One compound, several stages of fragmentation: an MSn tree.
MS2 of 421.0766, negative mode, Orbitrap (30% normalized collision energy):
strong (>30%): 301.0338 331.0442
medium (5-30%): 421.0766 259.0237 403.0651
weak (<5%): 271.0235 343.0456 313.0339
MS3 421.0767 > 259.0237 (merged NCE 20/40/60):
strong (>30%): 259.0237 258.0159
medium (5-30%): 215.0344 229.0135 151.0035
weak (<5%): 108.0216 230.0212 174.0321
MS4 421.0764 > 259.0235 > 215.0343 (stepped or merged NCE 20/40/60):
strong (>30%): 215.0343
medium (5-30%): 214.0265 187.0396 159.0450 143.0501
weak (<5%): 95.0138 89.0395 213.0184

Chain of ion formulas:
C19H17O11- -(C6H10O5)-> C13H7O6- -(CO2)-> C12H7O4-
- Which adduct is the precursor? [M-H]-
- What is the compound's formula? C19H18O11
- Any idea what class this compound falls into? Organoheterocyclic compounds > Benzopyrans > 1-benzopyrans
- Which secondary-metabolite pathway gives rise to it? Shikimates and Phenylpropanoids / Xanthones
- SMILES: c1c(O)c(C2OC(CO)C(O)C(O)C2O)c(O)c2c(=O)c3cc(O)c(O)cc3oc12
- What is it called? Mangiferin
